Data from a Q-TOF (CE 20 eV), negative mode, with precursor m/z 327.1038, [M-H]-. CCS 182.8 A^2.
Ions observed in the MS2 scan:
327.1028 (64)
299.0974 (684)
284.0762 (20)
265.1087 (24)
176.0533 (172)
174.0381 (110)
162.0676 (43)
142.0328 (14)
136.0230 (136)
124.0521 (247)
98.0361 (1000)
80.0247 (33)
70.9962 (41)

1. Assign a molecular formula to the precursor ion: C15H15N6OS-
2. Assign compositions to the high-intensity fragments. 176.0533 C10H10NS-; 174.0381 C10H8NS-
3. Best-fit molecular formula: C15H16N6OS
4. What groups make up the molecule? amide; benzene ring; thiazole
5. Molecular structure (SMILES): Cc1nc(-c2ccccc2)sc1C(C)NC(=O)Cn1cnnn1
